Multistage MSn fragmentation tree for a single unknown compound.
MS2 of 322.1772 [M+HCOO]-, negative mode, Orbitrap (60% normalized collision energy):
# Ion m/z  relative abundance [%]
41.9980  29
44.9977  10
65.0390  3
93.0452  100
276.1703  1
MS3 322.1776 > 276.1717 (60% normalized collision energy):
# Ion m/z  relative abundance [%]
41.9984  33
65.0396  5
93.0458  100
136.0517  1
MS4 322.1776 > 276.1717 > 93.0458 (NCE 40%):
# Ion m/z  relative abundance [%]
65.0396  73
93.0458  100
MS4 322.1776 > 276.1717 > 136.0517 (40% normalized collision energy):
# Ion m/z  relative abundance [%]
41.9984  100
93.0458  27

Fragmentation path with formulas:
C16H24N3O4- -(CH2O2)-> C15H22N3O2- -(C10H17NO2)-> C5H5N2-
C16H24N3O4- -(CH2O2)-> C15H22N3O2- -(C9H16O)-> C6H6N3O-
Formula: C15H23N3O2
Smiles: Cc1nnccc1C(=O)NC1(CO)CCCCCCC1
